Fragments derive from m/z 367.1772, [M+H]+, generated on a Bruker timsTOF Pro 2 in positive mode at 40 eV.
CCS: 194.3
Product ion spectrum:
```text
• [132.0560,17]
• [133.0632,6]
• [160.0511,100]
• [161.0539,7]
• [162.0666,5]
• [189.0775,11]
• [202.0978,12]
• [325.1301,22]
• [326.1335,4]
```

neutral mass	366.1692
precursor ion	C20H23N4O3+
fragments	325.1301 C17H17N4O3+, 202.0978 C11H12N3O+, 189.0775 C9H9N4O+, 162.0666 C8H8N3O+, 160.0511 C8H6N3O+, 132.0560 C7H6N3+
neutral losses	C3H6 (propene) to 325.1301
formula	C20H22N4O3
rdbe	12
groups	carboxylic acid; amide; benzene ring; pyridine; pyrazole
smiles	Cc1nc2c(cnn2C(C)C)cc1C(=O)NCC(C(=O)O)c1ccccc1
